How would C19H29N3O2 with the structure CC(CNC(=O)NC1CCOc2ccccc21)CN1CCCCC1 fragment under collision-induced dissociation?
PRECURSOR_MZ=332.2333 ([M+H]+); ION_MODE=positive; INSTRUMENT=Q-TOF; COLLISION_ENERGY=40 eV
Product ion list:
Dominant: 105.070 [C8H9+]	115.087 [C5H11N2O+]	133.065 [C9H9O+]	183.150 [C10H19N2O+]
Intermediate: 98.097 [C6H12N+]	140.144 [C9H18N+]	157.171 [C9H21N2+]
Minor: 79.055 [C6H7+]	86.097 [C5H12N+]
